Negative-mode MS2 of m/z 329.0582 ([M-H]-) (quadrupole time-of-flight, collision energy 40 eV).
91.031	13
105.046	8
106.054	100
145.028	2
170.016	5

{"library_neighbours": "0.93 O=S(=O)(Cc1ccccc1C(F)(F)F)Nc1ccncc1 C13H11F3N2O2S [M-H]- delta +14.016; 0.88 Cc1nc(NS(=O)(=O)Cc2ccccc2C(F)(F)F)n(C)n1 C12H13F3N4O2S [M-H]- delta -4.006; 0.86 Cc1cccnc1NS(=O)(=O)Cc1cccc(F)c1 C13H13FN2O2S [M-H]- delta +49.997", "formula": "C14H13F3N2O2S", "fragments": "105.046 C6H5N2-", "rdbe": "8", "smiles": "Cc1ncccc1NS(=O)(=O)Cc1ccccc1C(F)(F)F"}
